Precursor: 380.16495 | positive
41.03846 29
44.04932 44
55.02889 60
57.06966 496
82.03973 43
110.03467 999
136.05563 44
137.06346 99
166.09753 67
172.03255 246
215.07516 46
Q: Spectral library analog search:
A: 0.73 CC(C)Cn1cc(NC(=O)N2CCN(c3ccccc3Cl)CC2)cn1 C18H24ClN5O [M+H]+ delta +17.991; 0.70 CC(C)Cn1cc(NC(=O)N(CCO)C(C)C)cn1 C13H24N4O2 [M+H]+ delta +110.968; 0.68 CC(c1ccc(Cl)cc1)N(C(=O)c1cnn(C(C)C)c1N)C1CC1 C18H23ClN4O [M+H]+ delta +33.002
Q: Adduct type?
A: [M+H]+
Q: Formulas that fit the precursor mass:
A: C18H23ClFN5O (+0.4 ppm), C16H30NO5PS (-1.5 ppm), C15H29ClF3NO2S (+4.5 ppm), C20H23F2NO4 (-4.9 ppm); 42 CHNOPSFCl formulas within 5 ppm
Q: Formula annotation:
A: C18H23ClFN5O
Q: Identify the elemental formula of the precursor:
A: C18H24ClFN5O+
Q: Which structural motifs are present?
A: aniline nitrogen; urea; benzene ring; piperazine; pyrazole; aryl fluoride; aryl chloride
Q: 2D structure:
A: CC(C)Cn1cc(NC(=O)N2CCN(c3ccc(F)cc3Cl)CC2)cn1
Q: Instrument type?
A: Orbitrap ID-X
Q: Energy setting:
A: NCE 60%
